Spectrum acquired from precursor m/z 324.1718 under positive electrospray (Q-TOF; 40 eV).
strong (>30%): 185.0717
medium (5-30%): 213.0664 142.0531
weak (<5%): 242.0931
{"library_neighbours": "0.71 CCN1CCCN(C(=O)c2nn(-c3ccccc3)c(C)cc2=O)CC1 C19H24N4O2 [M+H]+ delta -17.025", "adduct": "[M+H]+", "formula": "C19H21N3O2", "precursor_ion": "C19H22N3O2+", "fragments": "213.0664 C12H9N2O2+, 185.0717 C11H9N2O+, 142.0531 C9H6N2+", "smiles": "Cc1cc(=O)c(C(=O)N2CC3C(C2)C3(C)C)nn1-c1ccccc1"}
